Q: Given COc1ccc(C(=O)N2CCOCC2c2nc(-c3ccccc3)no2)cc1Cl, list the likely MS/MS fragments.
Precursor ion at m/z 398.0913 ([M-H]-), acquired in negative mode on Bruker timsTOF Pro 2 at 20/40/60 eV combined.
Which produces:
#, Peak m/z, INTENSITY (%), Annotation
1, 111.001, 27, C6H4Cl-
2, 141.011, 9, C7H6ClO-
3, 185.001, 100, 
